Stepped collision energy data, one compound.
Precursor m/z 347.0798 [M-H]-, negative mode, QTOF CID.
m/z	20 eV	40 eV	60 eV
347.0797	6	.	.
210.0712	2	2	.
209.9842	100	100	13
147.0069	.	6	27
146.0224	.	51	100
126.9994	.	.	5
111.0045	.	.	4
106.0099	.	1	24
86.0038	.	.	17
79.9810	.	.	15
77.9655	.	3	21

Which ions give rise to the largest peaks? 209.9842 C6H3F3NO2S-; 79.9810 H2NO2S-; 77.9655 NO2S-
Provide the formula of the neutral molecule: C13H15F3N4O2S
Assigned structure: Cc1nnc(C(NS(=O)(=O)c2cc(F)c(F)c(F)c2)C(C)C)[nH]1
What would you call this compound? 3,4,5-trifluoro-N-[2-methyl-1-(5-methyl-4H-1,2,4-triazol-3-yl)propyl]benzene-1-sulfonamide
